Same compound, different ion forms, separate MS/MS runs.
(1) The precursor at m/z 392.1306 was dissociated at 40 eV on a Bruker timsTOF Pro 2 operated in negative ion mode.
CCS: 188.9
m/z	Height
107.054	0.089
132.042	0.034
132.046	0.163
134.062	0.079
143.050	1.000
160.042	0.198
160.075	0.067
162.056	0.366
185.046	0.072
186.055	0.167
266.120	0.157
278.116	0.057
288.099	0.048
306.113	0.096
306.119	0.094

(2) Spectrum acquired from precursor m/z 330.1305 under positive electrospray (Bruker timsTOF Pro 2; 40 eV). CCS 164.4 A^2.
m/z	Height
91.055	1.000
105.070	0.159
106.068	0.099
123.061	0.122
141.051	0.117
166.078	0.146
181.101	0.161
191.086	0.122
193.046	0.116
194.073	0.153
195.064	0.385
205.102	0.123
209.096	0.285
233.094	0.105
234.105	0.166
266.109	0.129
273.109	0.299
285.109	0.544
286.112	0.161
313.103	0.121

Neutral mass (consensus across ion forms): 347.1324 from 392.1306 as [M+HCOO]-; 347.1338 from 330.1305 as [M+H-H2O]+
State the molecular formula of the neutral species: C19H19F2NO3. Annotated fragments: from the [M+H-H2O]+ precursor, 313.103 C19H15F2O2+; 285.109 C18H15F2O+; 123.061 C8H8F+; 105.070 C8H9+; 91.055 C7H7+. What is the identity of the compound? rac-(2R,3R)-2-(difluoromethyl)-N-{[3-(hydroxymethyl)phenyl]methyl}-3,4-dihydro-2H-1-benzopyran-3-carboxamide. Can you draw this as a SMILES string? O=C(NCc1cccc(CO)c1)C1Cc2ccccc2OC1C(F)F.
